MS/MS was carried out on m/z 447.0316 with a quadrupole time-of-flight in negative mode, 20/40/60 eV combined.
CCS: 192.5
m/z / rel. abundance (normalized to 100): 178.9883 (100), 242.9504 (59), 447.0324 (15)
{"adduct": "[M-H]-", "neutral_mass": "448.0384", "formula": "C17H13ClF4N4O2S", "fragments": "242.9504 C7H3ClF3O2S-, 178.9883 C7H3ClF3-", "smiles": "Cc1c(NS(=O)(=O)c2ccc(Cl)cc2C(F)(F)F)nnn1Cc1ccccc1F"}
